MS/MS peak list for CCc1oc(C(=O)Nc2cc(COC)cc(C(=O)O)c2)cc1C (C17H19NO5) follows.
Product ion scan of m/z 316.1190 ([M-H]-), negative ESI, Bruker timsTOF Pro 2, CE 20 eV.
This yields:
109.0299 : 4 <C6H5O2->; 135.0448 : 57 <C8H7O2->; 136.0769 : 18 <C8H10NO->; 244.0974 : 5 <C14H14NO3->; 254.1194 : 18 <C16H16NO2->; 272.1301 : 69 <C16H18NO3->; 316.1199 : 100 <C17H18NO5->
CCS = 192.1
